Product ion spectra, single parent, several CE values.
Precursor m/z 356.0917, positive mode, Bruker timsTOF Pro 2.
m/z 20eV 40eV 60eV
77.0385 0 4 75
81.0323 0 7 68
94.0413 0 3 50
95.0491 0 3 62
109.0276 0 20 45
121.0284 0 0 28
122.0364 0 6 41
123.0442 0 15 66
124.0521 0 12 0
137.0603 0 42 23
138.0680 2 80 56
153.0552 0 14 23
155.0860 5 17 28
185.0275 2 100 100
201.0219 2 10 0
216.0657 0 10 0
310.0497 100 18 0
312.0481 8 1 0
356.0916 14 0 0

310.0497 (C12H12N3O5S+) is most intense at low collision energy but is overtaken by 185.0275 (C8H9O3S+) at high collision energy.
What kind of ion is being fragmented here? [M+H]+
Identify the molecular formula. C14H17N3O6S
Enter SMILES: O(C)c1ccc(S(=O)(=O)Nc2cc(C(=O)OCC)n[nH]2)cc1OC
